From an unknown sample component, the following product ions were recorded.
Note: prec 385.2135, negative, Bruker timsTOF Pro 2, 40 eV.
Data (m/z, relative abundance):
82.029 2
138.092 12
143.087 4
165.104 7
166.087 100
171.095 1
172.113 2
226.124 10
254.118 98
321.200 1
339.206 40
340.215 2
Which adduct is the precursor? [M+HCOO]-. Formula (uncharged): C21H28N2O2. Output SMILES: O=C(CCC(=O)NC1CCCC1)NCC1C2CCc3ccccc3C21.
